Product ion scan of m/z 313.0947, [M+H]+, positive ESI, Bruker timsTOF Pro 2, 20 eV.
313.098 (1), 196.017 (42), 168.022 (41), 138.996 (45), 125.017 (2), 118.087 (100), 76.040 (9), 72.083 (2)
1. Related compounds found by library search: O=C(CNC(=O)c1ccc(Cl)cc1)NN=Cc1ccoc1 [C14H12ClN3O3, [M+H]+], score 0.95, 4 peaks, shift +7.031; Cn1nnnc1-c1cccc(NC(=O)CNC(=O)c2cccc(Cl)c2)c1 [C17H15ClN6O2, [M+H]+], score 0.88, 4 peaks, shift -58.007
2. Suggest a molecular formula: C14H17ClN2O4
3. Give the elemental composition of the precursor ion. C14H18ClN2O4+
4. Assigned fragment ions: 196.017 C9H7ClNO2+; 168.022 C8H7ClNO+; 138.996 C7H4ClO+; 118.087 C5H12NO2+; 76.040 C2H6NO2+
5. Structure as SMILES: C(C)(C)N(CC(=O)O)C(=O)CNC(=O)c1cccc(Cl)c1
